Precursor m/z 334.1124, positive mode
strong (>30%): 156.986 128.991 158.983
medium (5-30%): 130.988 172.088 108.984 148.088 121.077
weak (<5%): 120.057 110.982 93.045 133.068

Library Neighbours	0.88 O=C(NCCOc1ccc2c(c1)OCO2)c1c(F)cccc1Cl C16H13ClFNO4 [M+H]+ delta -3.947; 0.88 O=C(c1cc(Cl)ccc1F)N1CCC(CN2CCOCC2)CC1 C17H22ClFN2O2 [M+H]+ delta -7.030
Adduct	[M+H]+
Formula	C17H17ClFN3O
Fragments	156.986 C7H3ClFO+; 128.991 C6H3ClF+; 108.984 C6H2Cl+
Rdbe	10
Groups	amide, benzene ring, pyridine, piperidine, aryl fluoride, aryl chloride
Smiles	O=C(Nc1cccnc1N1CCCCC1)c1ccc(Cl)cc1F
Instrument	Bruker timsTOF Pro 2
Collision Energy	60 eV
Ccs	177.1
